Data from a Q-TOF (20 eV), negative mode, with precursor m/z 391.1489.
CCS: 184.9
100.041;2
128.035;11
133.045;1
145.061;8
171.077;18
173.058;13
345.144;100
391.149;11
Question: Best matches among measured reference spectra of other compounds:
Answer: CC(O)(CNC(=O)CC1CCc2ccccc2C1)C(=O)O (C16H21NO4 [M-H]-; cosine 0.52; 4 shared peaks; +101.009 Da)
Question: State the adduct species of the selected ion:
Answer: [M+HCOO]-
Question: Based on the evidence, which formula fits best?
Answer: C16H21F3N2O3
Question: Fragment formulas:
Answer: 345.144 C16H20F3N2O3-; 171.077 C7H11N2O3-; 145.061 C5H9N2O3-; 128.035 C5H6NO3-
Question: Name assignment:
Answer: 3-(4-hydroxyoxolan-3-yl)-1-{3-[2-(trifluoromethyl)phenyl]butan-2-yl}urea
Question: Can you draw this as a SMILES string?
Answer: FC(F)(F)c1ccccc1C(C)C(C)NC(=O)NC1COCC1O
